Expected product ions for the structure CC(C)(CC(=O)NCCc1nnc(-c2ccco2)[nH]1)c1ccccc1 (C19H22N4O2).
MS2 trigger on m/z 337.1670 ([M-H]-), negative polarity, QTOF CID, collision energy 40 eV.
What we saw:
120.057|8
147.044|7
148.052|26
149.083|4
160.052|4
177.078|100
CCS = 184.3
